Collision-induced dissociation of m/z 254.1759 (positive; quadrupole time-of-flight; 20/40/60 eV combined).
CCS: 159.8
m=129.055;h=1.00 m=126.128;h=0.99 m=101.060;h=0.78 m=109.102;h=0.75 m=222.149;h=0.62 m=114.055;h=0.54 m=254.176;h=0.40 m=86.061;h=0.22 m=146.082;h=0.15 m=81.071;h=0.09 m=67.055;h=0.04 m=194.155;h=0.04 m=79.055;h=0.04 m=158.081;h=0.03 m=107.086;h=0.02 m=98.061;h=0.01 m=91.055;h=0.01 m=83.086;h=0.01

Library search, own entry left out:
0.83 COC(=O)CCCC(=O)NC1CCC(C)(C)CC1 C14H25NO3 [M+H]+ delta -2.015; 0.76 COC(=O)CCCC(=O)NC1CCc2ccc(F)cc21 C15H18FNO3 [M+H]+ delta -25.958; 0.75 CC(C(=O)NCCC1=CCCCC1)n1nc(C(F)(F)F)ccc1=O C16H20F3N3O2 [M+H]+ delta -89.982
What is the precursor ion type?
[M+H]+
Monoisotopic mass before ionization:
253.1678
Predicted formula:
C14H23NO3
Which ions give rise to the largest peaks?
222.149 C13H20NO2+, 129.055 C6H9O3+, 126.128 C8H16N+, 109.102 C8H13+, 101.060 C5H9O2+
Canonical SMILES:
COC(=O)CCCC(=O)NC1CC12CCCCC2
Record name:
methyl 4-({spiro[2.5]octan-1-yl}carbamoyl)butanoate
